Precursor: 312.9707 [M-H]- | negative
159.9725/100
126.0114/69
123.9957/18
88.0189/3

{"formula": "C13H9Cl3N2O", "fragments": "159.9725 C6H4Cl2N-; 126.0114 C6H5ClN-; 123.9957 C6H3ClN-", "smiles": "C(=O)(Nc1ccc(Cl)cc1)Nc1ccc(Cl)c(Cl)c1", "name": "Triclocarban", "instrument": "Orbitrap ID-X", "collision_energy": "60% (normalized)"}
